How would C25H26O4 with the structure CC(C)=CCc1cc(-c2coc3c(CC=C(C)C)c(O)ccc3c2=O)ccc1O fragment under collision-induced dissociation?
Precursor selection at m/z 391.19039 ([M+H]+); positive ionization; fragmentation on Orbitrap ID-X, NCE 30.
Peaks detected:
30-100%: 335.12817 [C21H19O4+] / 279.06574 [C17H11O4+] / 391.19098 [C25H27O4+] / 323.12820 [C20H19O4+] / 267.06549 [C16H11O4+] | 5-30%: 69.06976 [C5H9+]
